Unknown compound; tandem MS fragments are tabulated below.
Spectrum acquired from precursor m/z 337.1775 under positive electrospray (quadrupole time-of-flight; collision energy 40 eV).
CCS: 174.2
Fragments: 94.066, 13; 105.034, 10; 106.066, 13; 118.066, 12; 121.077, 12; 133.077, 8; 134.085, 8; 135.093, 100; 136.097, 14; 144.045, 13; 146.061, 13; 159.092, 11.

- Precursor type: [M+H]+
- Give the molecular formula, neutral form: C18H20N6O
- Any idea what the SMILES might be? N(C)(C)c1ccc(CN(C)C(=O)c2cccc(-n3ccnn3)c2)cn1
